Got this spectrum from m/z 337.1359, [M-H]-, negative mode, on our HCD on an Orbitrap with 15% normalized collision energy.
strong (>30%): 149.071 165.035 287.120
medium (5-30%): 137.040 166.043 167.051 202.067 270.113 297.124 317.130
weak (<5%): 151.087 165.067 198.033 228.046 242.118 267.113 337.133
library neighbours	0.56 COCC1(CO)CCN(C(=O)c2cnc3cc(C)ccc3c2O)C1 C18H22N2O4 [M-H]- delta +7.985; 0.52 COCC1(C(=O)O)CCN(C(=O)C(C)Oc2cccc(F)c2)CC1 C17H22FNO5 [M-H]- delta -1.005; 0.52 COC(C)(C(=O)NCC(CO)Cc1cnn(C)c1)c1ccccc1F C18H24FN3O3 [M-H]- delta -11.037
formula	C17H20F2N2O3
groups	amide; lactam; benzene ring; aryl fluoride
smiles	c1ccc(F)c(C2(NC(=O)C3CCC(=O)N3C(C)C)COC2)c1F
name	(2S)-N-[3-(2,6-difluorophenyl)oxetan-3-yl]-5-oxo-1-(propan-2-yl)pyrrolidine-2-carboxamide
